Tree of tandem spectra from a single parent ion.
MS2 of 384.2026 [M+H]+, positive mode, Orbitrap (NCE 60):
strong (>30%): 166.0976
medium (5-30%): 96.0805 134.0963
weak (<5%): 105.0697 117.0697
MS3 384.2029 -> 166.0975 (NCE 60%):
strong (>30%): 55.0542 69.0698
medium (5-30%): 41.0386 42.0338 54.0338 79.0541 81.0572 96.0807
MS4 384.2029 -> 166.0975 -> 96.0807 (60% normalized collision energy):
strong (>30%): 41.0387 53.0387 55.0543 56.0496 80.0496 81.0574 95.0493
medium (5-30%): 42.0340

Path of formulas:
C20H26N5O3+ -(C12H14N2O2)-> C8H12N3O+
What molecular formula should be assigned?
C20H25N5O3
Molecular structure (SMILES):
O=C(Cn1nc2n(c1=O)CCCCC2)NCC(=O)N1CCc2ccccc2C1
